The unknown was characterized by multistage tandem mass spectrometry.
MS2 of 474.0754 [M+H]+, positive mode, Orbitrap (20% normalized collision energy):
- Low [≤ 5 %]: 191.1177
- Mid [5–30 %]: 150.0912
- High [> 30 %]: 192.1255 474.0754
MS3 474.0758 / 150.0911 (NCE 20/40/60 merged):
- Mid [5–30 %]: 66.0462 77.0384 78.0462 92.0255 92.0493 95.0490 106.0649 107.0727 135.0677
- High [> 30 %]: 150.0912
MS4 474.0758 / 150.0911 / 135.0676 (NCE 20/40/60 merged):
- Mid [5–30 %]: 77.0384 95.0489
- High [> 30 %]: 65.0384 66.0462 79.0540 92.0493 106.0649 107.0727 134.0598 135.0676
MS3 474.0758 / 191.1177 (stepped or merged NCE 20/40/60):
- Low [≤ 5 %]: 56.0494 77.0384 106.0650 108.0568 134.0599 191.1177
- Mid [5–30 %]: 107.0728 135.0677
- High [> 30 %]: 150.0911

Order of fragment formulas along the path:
C19H19F3N3O4S2+, minus C10H7F3N2O3S2 gives C9H12NO+, minus CH3 gives C8H9NO+
C19H19F3N3O4S2+, minus C8H4F3NO3S2 gives C11H15N2O+
Formula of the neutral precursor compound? C19H18F3N3O4S2
Name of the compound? 1-(3-METHOXYPHENYL)-4-({4-[5-(TRIFLUOROMETHYL)-1,2-OXAZOL-3-YL]THIOPHEN-2-YL}SULFONYL)PIPERAZINE
Please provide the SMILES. COc1cccc(N2CCN(S(=O)(=O)c3cc(-c4cc(C(F)(F)F)on4)cs3)CC2)c1
